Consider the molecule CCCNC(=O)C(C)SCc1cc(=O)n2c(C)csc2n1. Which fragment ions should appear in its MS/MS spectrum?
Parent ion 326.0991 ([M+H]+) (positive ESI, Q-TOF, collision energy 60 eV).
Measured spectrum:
dominant (over 30%):
183.0047 [C7H7N2S2+], 152.0406 [C7H8N2S+], 151.0321 [C7H7N2S+], 139.0327 [C6H7N2S+]
intermediate (5 to 30%):
180.0351 [C8H8N2OS+], 177.0484, 150.0376, 125.0180 [C5H5N2S+]
Collision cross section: 172.7
